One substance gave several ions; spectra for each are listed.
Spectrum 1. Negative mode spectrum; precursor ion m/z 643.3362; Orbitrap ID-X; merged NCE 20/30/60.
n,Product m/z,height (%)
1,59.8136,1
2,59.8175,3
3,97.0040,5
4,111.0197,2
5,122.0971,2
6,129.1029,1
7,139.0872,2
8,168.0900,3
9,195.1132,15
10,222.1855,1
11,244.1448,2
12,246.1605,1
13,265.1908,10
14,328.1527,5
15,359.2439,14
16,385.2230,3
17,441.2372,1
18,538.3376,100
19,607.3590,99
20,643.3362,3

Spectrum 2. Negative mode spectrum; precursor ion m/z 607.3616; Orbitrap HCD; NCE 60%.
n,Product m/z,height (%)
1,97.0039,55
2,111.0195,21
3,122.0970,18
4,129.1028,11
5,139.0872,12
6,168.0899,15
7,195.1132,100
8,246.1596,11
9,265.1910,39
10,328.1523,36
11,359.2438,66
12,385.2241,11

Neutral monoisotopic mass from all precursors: 608.3668 from 643.3362 as [M+Cl]-; 608.3689 from 607.3616 as [M-H]-.
formula	C33H48N6O5
fragments	from the [M-H]- precursor, 359.2438 C20H31N4O2-; 265.1910 C15H25N2O2-; 195.1132 C10H15N2O2-; 122.0970 C8H12N-; 111.0195 C4H3N2O2-
smiles	o1nccc1C(=O)NC(CC1CCCCC1)C(=O)NC(C(=O)NCc1cccc(C(=O)N2CCC(CN)CC2)c1)C(C)CC
